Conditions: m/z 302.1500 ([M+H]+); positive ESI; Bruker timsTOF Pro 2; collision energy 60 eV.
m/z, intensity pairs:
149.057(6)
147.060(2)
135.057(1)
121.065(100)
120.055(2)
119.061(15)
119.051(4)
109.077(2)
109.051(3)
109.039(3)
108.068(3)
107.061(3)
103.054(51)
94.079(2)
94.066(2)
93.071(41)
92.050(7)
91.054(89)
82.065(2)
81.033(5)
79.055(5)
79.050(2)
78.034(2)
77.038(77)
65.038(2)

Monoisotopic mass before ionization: 301.1426
What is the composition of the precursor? C16H20N3O3+
Major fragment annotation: 121.065 C8H9O+; 103.054 C8H7+; 93.071 C7H9+; 91.054 C7H7+; 77.038 C6H5+
Calculated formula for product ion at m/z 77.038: C6H5+
Lost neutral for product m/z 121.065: C8H11N3O2
Q: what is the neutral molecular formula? C16H19N3O3
Index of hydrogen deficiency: 9
What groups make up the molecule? amide; furan; pyrazole
Best-matching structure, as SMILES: O=C(NC1CCCc2occc21)c1c[nH]nc1C1CCOC1
